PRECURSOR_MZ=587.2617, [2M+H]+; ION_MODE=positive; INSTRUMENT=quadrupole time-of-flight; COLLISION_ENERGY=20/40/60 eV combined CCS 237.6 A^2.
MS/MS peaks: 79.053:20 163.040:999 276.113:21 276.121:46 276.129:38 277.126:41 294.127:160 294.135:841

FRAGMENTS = 294.135 C15H20NO5+; 276.121 C15H18NO4+; 163.040 C9H7O3+
FORMULA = C15H19NO5
RDBE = 7
GROUPS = carboxylic acid; amide; alcohol; benzene ring
SMILES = Cc1c(C(=O)O)cccc1C(=O)NCC1(CO)CCOC1
NAME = 3-({[3-(hydroxymethyl)oxolan-3-yl]methyl}carbamoyl)-2-methylbenzoic acid
